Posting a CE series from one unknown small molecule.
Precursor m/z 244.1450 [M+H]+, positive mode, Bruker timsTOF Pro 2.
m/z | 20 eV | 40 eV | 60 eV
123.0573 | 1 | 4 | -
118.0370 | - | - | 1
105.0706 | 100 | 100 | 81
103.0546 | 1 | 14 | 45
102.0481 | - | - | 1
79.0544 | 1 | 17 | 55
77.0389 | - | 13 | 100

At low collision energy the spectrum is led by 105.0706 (C8H9+); at high energy, 77.0389 (C6H5+) takes over.
Fragment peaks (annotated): 105.0706 C8H9+; 103.0546 C8H7+; 79.0544 C6H7+; 77.0389 C6H5+. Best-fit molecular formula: C14H17N3O. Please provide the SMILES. Cc1ccc(CNC(=O)c2n[nH]c(C)c2C)cc1.
